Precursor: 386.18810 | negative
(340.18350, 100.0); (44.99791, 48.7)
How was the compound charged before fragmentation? [M+HCOO]-
Which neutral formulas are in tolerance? C12H28FN5O3S (+0.6 ppm), C20H24FN3O (-1.3 ppm), C23H23N3 (+2.0 ppm); 15 CHNOPSFCl formulas within 5 ppm
Neutral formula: C20H24FN3O
Parent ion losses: CH2O2 (formic acid from the adduct) to 340.18350
Functional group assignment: amide; tertiary amine; aniline nitrogen; benzene ring; piperazine; aryl fluoride
Deduced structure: Cc1ccccc1N1CCN(CCC(=O)Nc2ccc(F)cc2)CC1
What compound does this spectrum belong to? N-(4-fluorophenyl)-3-[4-(2-methylphenyl)piperazin-1-yl]propanamide
Which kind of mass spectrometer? Orbitrap ID-X
Which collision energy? NCE 20%
